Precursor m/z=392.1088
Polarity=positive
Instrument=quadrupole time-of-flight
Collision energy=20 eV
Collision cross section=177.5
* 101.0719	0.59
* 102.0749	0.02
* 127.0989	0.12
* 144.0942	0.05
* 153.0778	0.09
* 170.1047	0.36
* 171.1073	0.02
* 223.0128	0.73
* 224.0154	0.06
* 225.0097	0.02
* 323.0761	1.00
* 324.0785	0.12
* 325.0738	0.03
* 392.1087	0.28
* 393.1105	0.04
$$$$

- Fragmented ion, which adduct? [M+H]+
- Formula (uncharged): C17H22BrN5O
- Formula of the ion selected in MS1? C17H23BrN5O+
- Fragmentation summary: 323.0761 C15H20BrN2O+, 223.0128 C11H12Br+, 170.1047 C6H12N5O+, 153.0778 C6H9N4O+, 144.0942 C11H12+, 127.0989 C5H11N4+, 101.0719 C4H9N2O+
- Putative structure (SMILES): CC(Cn1cncn1)NC(=O)NC1CCCCc2cc(Br)ccc21
